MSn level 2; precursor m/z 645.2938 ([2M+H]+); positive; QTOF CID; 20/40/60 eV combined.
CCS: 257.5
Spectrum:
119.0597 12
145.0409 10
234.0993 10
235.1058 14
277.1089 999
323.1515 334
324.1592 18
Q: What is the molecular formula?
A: C18H18N4O2
Q: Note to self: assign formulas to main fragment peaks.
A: 323.1515 C18H19N4O2+, 277.1089 C16H13N4O+
Q: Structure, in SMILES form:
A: CCOCc1cccc(NC(=O)c2ncn(-c3ccccc3)n2)c1
